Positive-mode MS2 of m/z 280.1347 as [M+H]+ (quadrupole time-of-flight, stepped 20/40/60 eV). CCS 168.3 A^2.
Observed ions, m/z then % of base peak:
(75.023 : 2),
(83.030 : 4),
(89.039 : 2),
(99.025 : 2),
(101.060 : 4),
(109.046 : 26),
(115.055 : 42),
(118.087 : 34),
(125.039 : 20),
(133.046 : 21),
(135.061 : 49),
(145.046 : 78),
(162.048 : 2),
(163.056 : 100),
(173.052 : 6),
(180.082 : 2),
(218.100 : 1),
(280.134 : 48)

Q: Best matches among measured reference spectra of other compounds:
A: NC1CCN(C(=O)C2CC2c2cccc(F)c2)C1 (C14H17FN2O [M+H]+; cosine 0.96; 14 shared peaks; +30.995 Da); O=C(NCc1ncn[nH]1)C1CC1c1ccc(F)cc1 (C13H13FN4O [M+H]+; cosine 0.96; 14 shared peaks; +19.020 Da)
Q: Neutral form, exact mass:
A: 279.1271
Q: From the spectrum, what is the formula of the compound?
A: C15H18FNO3
Q: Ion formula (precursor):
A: C15H19FNO3+
Q: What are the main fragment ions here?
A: 163.056 C10H8FO+; 145.046 C10H6F+; 135.061 C9H8F+
Q: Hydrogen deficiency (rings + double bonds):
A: 7
Q: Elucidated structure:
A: O=C(NCC1COCCO1)C1CC1c1cccc(F)c1
